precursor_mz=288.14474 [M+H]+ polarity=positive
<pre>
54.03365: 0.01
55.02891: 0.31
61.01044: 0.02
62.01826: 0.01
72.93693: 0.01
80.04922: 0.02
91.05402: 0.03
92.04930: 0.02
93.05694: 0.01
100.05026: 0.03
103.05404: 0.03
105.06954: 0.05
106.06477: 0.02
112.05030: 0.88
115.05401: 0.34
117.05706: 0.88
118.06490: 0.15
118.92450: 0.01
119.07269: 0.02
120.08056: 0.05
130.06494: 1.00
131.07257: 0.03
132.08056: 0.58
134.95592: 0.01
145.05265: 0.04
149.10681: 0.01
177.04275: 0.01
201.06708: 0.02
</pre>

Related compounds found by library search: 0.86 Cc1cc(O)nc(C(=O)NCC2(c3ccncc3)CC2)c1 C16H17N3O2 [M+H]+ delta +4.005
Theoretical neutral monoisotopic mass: 287.1382
Which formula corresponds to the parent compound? C14H17N5O2
Can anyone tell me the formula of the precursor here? C14H18N5O2+
Main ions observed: 132.08056 C9H10N+, 130.06494 C9H8N+, 117.05706 C8H7N+, 115.05401 C9H7+, 112.05030 C4H6N3O+
Moieties: amide, pyridine, pyrrolidine
Structure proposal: Cn1cnn(CC(=O)N2CCCC2c2cccnc2)c1=O
Instrument: Orbitrap ID-X
CE: 60% (normalized)
